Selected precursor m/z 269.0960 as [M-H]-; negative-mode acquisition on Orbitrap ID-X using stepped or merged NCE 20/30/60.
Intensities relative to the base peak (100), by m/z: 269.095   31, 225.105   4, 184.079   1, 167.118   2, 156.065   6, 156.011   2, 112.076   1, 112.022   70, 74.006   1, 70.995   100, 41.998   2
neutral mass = 270.1038
precursor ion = C12H17N2O3S-
fragments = 225.105 C11H17N2OS-, 156.065 C7H10NO3-, 112.022 C5H6NS-
neutral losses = CO2 (carbon dioxide) to 225.105
formula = C12H18N2O3S
rdbe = 5
groups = carboxylic acid, amide, thiazole
smiles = CCC(C)C(NC(=O)c1sc(C)nc1C)C(=O)O
